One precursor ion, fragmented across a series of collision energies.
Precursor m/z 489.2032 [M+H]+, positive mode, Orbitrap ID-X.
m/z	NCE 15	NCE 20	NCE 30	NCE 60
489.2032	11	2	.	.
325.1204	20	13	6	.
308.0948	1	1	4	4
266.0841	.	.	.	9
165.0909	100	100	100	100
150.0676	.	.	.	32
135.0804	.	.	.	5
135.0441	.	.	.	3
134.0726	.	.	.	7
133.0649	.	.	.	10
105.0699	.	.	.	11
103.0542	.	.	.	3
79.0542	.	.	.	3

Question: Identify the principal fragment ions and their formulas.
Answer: 325.1204 C16H14FN6O+, 165.0909 C10H13O2+, 105.0699 C8H9+
Question: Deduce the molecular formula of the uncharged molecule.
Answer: C26H25FN6O3
Question: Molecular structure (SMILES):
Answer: COc1ccc(C(C)NC(=O)CCc2nnc3c4cc(-c5ccc(F)cc5)nn4ccn23)cc1OC
